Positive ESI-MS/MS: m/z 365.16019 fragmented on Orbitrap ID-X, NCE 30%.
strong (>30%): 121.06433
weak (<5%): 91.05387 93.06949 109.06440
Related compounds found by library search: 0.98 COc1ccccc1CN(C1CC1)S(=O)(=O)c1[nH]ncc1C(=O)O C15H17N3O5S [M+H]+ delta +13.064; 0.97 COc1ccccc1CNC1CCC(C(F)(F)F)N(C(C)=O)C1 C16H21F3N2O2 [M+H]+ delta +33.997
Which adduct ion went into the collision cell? [M+H]+
Determine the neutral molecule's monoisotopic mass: 364.1535
Molecular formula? C20H20N4O3
Degrees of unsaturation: 13
Proposed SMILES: n1cn(Cc2ccccc2OC)c2ccc(C(=O)N3CCNC(=O)C3)cc12
Compound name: 4-{1-[(2-methoxyphenyl)methyl]-1H-1,3-benzodiazole-5-carbonyl}piperazin-2-one
